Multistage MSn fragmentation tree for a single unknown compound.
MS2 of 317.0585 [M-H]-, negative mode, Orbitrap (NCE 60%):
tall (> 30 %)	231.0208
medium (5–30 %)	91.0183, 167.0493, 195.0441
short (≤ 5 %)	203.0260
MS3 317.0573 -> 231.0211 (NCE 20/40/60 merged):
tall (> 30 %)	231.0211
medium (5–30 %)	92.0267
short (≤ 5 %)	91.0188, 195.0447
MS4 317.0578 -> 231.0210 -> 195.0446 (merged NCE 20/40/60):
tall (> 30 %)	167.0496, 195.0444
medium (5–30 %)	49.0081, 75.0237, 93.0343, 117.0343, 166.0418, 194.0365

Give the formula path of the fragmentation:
C17H14ClO4- -(C4H6O2)-> C13H8ClO2- -(ClH)-> C13H7O2-
1. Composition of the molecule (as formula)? C17H15ClO4
2. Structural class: Benzenoids > Benzene and substituted derivatives > Benzophenones
3. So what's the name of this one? Fenofibric acid
4. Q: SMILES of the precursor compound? CC(C)(Oc1ccc(C(=O)c2ccc(Cl)cc2)cc1)C(=O)O
